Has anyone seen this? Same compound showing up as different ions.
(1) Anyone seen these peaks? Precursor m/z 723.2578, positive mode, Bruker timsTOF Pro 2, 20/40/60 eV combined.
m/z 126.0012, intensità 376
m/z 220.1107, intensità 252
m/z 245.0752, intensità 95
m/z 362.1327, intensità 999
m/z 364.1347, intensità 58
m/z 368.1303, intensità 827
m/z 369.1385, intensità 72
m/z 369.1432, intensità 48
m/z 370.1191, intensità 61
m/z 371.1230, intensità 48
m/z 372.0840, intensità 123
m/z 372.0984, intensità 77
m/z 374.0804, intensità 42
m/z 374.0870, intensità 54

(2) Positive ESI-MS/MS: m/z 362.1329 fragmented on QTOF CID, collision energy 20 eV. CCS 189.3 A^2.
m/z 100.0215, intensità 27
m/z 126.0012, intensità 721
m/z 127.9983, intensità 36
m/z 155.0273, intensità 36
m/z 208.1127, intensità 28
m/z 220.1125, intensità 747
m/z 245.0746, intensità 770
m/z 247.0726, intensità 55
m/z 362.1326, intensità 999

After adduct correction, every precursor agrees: 361.1253 from 723.2578 as [2M+H]+; 361.1256 from 362.1329 as [M+H]+.
{"formula": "C21H19N3OS", "fragments": "from the [2M+H]+ precursor, 362.1327 C21H20N3OS+, 245.0752 C13H13N2OS+, 126.0012 C5H4NOS+", "name": "N-[2-(1H-indol-3-yl)-2-phenylethyl]-4-methyl-1,3-thiazole-5-carboxamide", "smiles": "Cc1ncsc1C(=O)NCC(c1ccccc1)c1c[nH]c2ccccc12"}
